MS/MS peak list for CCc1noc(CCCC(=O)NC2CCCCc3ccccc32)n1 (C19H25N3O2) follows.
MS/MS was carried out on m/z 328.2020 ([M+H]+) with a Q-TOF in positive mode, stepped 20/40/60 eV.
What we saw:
- S > 30 %: 145.102 [C11H13+]
- M 5–30 %: 91.055 [C7H7+],105.071 [C8H9+],115.055 [C9H7+],117.071 [C9H9+],130.079 [C10H10+],167.082 [C8H11N2O2+],184.109 [C8H14N3O2+]
- W ≤ 5 %: 103.055 [C8H7+],116.062 [C9H8+],128.063 [C10H8+],129.070 [C10H9+],143.086 [C11H11+]
Collision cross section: 182.7
